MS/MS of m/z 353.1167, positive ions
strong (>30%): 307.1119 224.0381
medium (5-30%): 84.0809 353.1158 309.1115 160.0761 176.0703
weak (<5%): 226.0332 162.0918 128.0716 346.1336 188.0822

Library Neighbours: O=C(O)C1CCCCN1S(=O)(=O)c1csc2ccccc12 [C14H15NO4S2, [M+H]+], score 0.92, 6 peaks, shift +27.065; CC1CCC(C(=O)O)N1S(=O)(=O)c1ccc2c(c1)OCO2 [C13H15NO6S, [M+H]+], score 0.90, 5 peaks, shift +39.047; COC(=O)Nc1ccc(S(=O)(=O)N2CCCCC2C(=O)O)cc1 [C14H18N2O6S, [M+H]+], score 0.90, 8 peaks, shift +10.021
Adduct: [M+H]+
Neutral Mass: 352.1093
Candidate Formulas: C11H19Cl2FN8 (+0.1 ppm), C16H20N2O5S (+0.4 ppm), C14H22F2N2O2S2 (+1.0 ppm), C11H21ClF4N4S (-4.9 ppm); 104 CHNOPSFCl formulas within 10 ppm
Formula: C16H20N2O5S
Precursor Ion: C16H21N2O5S+
Fragments: 307.1119 C15H19N2O3S+; 224.0381 C10H10NO3S+; 162.0918 C10H12NO+; 160.0761 C10H10NO+; 84.0809 C5H10N+
Groups: carboxylic acid; lactam; sulfonamide; benzene ring; pyrrolidine
Name: rac-(2R,5R)-5-methyl-1-[4-(2-oxopyrrolidin-1-yl)benzenesulfonyl]pyrrolidine-2-carboxylic acid
Smiles: CC1CCC(C(=O)O)N1S(=O)(=O)c1ccc(N2CCCC2=O)cc1
Instrument: Bruker timsTOF Pro 2
Collision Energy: 20 eV
Ccs: 175.0
